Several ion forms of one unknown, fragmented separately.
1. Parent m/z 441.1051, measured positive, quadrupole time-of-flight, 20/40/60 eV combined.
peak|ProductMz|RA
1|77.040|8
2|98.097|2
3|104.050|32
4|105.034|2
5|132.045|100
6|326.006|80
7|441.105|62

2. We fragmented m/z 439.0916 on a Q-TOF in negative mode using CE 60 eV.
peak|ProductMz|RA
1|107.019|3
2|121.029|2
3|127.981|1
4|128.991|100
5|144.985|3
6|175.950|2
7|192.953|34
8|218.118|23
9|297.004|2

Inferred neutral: 440.0978 from 441.1051 as [M+H]+, 440.0989 from 439.0916 as [M-H]-
Molecular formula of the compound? C20H22ClFN2O4S. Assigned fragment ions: from the [M+H]+ precursor, 326.006 C14H10ClFNO3S+; 104.050 C7H6N+. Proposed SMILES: CC1CN(C(=O)c2ccc(CNS(=O)(=O)c3ccc(F)c(Cl)c3)cc2)CC(C)O1.
